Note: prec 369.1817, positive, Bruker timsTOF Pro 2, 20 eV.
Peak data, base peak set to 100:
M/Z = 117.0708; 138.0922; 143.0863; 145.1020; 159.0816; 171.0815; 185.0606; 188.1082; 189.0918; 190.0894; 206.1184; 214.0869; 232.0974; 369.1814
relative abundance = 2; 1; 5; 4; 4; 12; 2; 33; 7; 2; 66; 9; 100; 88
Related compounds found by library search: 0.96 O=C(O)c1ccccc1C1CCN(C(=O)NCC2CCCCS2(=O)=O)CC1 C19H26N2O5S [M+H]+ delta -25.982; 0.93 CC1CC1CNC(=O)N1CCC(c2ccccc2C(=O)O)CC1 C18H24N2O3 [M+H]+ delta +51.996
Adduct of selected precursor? [M+H]+
Formula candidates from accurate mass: C21H24N2O4 (+2.2 ppm), C20H29ClO4 (-2.8 ppm), C16H33ClN2OS2 (+5.8 ppm), C21H27ClF2O (+7.0 ppm); 67 CHNOPSFCl formulas within 10 ppm
Determine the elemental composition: C21H24N2O4
Assign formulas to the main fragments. 232.0974 C13H14NO3+, 214.0869 C13H12NO2+, 206.1184 C12H16NO2+, 189.0918 C12H13O2+, 188.1082 C12H14NO+, 171.0815 C12H11O+, 159.0816 C11H11O+, 143.0863 C11H11+
Identify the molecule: 2-(1-{[2-(3-hydroxyphenyl)ethyl]carbamoyl}piperidin-4-yl)benzoic acid
Tentative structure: c1(C2CCN(C(=O)NCCc3cccc(O)c3)CC2)ccccc1C(=O)O
